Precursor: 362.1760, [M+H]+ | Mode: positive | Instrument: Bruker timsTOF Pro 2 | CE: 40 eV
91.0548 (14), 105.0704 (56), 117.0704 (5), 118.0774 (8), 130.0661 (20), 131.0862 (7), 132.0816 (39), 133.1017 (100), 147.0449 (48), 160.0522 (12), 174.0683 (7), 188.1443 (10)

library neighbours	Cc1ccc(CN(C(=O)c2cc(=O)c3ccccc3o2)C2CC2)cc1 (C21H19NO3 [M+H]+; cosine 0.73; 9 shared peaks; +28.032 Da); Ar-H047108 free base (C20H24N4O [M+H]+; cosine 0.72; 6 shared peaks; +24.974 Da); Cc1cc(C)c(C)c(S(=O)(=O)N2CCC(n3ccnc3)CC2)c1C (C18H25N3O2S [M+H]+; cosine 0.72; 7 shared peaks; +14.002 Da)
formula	C23H23NO3
fragments	188.1443 C13H18N+; 147.0449 C9H7O2+; 133.1017 C10H13+; 105.0704 C8H9+; 91.0548 C7H7+
smiles	c1cc(CN(C(=O)c2cc(=O)c3ccccc3o2)C2CC2)ccc1C(C)C
